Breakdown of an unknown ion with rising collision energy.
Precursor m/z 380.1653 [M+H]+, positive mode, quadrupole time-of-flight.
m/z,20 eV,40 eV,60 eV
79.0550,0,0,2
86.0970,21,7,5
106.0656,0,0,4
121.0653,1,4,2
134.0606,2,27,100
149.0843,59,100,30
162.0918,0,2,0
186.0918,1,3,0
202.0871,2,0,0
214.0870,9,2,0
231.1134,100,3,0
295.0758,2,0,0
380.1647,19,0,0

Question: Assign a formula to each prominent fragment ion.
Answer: 149.0843 C9H11NO+; 134.0606 C8H8NO+; 86.0970 C5H12N+
Question: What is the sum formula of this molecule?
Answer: C18H25N3O4S
Question: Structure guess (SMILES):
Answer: COc1ccc(C(CNS(=O)(=O)Cc2ccon2)N2CCCCC2)cc1
